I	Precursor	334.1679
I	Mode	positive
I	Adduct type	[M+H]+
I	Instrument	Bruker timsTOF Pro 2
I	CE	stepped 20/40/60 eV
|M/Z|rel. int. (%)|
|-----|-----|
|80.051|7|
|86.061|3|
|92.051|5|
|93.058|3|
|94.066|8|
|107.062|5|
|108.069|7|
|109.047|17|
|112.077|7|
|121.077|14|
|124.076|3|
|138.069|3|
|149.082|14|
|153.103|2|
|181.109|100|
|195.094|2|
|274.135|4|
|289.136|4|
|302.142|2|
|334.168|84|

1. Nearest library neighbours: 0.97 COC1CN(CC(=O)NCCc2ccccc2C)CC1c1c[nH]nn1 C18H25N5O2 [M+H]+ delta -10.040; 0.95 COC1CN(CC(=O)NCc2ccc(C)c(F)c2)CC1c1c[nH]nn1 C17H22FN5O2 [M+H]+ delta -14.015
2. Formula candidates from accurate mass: C16H20FN5O2 (+1.6 ppm), C13H24ClF4N3 (+3.4 ppm), C10H22F3N5O4 (-5.3 ppm), C19H27NS2 (+6.4 ppm), C18H23NO5 (+9.0 ppm); 35 CHNOPSFCl formulas within 10 ppm
3. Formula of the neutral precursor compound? C16H20FN5O2
4. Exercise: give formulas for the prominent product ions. 149.082 C7H9N4+, 112.077 C6H10NO+, 86.061 C4H8NO+
5. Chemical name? N-[(2-fluorophenyl)methyl]-2-[(3S,4S)-3-methoxy-4-(1H-1,2,3-triazol-4-yl)pyrrolidin-1-yl]acetamide
6. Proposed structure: C1(c2c[nH]nn2)CN(CC(=O)NCc2ccccc2F)CC1OC
